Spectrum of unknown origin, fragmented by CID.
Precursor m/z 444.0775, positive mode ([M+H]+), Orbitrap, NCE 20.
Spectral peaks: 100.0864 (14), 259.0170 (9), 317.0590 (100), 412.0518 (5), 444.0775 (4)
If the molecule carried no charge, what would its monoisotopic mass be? 443.0707. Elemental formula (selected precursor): C21H19ClN3O4S+. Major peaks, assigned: 412.0518 C20H15ClN3O3S+; 317.0590 C15H13N2O4S+; 259.0170 C12H7N2O3S+. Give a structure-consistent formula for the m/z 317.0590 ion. C15H13N2O4S+. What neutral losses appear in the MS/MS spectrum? CH4O (methanol) to 412.0518. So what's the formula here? C21H18ClN3O4S. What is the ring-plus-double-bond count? 14. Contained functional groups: amide; methoxy; thioether; benzene ring; furan; pyrimidine; aryl chloride. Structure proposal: C(COC)n1c(SCC(=O)Nc2ccccc2Cl)nc2c(oc3ccccc32)c1=O.
